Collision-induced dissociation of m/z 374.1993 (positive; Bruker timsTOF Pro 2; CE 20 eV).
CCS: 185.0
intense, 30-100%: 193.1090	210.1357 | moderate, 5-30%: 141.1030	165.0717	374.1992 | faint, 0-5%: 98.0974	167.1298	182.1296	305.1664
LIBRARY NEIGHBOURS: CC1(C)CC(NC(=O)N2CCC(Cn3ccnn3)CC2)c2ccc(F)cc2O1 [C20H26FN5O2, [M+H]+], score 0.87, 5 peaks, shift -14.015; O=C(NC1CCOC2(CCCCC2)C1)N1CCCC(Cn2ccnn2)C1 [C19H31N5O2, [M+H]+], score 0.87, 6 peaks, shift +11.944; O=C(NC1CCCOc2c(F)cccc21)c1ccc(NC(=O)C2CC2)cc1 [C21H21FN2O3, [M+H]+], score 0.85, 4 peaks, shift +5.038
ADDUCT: [M+H]+
FORMULA: C19H24FN5O2
PRECURSOR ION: C19H25FN5O2+
SMILES: O=C(NC1CCCOc2c(F)cccc21)N1CCCC(Cn2ccnn2)C1
